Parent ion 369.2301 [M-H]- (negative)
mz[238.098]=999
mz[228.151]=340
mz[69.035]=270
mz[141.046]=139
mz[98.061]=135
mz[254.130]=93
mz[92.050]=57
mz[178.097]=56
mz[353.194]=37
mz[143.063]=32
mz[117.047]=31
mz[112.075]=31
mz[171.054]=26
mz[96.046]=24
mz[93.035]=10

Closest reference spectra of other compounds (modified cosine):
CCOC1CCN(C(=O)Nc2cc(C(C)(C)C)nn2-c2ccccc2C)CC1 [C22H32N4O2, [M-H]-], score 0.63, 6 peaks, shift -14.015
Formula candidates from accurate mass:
C21H30N4O2 (+1.4 ppm), C16H31ClN8 (+3.7 ppm), C17H36ClFN2O3 (-6.7 ppm), C18H34N4O2S (-7.8 ppm); 36 CHNOPSFCl formulas within 10 ppm
Q: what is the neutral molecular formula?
C21H30N4O2
Identify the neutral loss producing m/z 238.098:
C7H17NO
Structure, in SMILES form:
Cc1c(C(C)(C)C)nn(-c2ccccc2)c1NC(=O)N1CCC(C)(O)CC1
Instrument:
Bruker timsTOF Pro 2
Which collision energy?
60 eV
Collision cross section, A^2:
200.2
